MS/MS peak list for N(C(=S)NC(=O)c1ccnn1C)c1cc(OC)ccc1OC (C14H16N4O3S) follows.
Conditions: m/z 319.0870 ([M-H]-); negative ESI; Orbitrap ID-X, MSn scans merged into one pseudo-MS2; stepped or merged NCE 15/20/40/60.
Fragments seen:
41.998 999
54.035 199
81.046 67
124.051 567
